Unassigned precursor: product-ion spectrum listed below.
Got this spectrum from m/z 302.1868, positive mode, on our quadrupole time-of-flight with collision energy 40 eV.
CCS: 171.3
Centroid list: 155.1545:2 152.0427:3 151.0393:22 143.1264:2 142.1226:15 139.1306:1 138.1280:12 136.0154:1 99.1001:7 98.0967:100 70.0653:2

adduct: [M+H]+
neutral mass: 301.1790
precursor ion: C17H24N3O2+
formula: C17H23N3O2
smiles: OCCC1CCCCN1Cc1nnc(Cc2ccccc2)o1
